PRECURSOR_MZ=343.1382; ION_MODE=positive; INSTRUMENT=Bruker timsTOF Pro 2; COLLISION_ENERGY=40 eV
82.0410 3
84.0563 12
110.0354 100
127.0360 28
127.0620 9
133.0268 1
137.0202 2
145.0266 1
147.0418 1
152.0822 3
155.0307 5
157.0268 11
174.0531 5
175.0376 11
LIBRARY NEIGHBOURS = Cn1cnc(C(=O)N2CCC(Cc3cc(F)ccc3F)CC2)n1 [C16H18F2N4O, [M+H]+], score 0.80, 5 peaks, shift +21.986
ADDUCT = [M+H]+
FORMULA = C15H17F3N4O2
SMILES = CC(C)n1nccc1NC(=O)NC(CO)c1cc(F)c(F)c(F)c1
